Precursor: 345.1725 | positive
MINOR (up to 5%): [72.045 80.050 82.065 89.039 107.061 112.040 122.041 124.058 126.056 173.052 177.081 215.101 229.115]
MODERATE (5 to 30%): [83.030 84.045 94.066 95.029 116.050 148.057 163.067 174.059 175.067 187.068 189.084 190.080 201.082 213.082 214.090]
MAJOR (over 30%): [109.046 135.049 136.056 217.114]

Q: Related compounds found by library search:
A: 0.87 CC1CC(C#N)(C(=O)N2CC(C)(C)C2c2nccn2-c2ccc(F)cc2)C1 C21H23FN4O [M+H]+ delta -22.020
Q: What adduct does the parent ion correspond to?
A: [M+H]+
Q: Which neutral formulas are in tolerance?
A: C20H25ClN2O (-0.9 ppm), C12H29ClN4O3S (+1.0 ppm), C18H21FN4O2 (+1.1 ppm); 52 CHNOPSFCl formulas within 10 ppm
Q: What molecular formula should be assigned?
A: C18H21FN4O2
Q: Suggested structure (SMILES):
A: CC1(C)CN(C(=O)C2(O)CNC2)C1c1nccn1-c1cccc(F)c1
Q: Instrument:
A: Bruker timsTOF Pro 2
Q: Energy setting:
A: 60 eV
Q: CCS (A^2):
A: 155.3
